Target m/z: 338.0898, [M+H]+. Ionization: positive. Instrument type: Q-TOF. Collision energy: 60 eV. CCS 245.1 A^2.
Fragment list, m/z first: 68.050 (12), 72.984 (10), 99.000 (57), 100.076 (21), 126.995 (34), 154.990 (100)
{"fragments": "154.990 C7H4ClO2+, 126.995 C6H4ClO+, 100.076 C5H10NO+, 99.000 C5H4Cl+, 68.050 C4H6N+", "formula": "C15H16ClN3O4", "rdbe": "9", "name": "5-chloro-2-[(2R,4S)-4-methoxy-2-(3-methyl-1,2,4-oxadiazol-5-yl)pyrrolidine-1-carbonyl]phenol", "smiles": "O(C)C1CC(c2nc(C)no2)N(C(=O)c2ccc(Cl)cc2O)C1"}
